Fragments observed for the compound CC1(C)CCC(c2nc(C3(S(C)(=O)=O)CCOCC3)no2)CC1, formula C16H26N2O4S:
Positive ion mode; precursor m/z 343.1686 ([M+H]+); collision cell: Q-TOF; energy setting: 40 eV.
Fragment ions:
69.070, 12 (C5H9+)
83.049, 3 (C5H7O+)
111.117, 15 (C8H15+)
233.165, 100 (C14H21N2O+)
263.176, 10 (C15H23N2O2+)
Collision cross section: 180.5
